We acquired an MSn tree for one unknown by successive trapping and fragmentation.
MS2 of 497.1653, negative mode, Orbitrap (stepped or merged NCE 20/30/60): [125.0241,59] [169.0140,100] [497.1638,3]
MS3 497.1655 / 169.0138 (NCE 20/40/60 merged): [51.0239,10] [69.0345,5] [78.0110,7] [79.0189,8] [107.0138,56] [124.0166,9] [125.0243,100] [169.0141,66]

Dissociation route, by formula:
C23H29O12-, minus C16H24O7 gives C7H5O5-
Ion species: [M-H]-. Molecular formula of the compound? C23H30O12. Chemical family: Lipids and lipid-like molecules > Saccharolipids. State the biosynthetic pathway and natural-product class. Shikimates and Phenylpropanoids > Phenolic acids (C6-C1). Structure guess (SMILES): OC1C(O)C(COC(=O)C2=CCC(C(C)(C)O)CC2)OC(Oc2c(O)cc(C(=O)O)cc2O)C1O. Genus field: Eucalyptus.
